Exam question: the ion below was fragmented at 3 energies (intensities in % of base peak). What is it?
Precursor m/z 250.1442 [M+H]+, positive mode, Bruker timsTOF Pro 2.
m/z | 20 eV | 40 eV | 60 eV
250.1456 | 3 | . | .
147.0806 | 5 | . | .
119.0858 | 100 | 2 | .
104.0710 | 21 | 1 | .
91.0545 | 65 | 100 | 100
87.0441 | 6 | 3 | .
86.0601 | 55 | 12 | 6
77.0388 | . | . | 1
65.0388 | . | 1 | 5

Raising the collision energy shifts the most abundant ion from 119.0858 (C9H11+) to 91.0545 (C7H7+).
Base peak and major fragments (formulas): 119.0858 C9H11+, 104.0710 C4H10NO2+, 91.0545 C7H7+, 86.0601 C4H8NO+. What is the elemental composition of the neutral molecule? C14H19NO3. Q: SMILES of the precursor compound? CC(Cc1ccccc1)C(=O)NCCCC(=O)O.
